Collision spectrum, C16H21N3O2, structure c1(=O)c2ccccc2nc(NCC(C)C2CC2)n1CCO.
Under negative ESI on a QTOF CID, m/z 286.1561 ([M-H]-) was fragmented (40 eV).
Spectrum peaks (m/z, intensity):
<pre>
	116.038/51 "C7H4N2-"
	118.029/12
	145.041/7 "C8H5N2O-"
	160.028/100
	161.035/52
	174.043/52
	187.051/16 "C10H7N2O2-"
	188.059/30 "C10H8N2O2-"
	204.078/3 "C10H10N3O2-"
	216.077/2 "C11H10N3O2-"
	286.157/85 "C16H20N3O2-"
</pre>
Ion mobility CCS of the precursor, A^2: 169.4
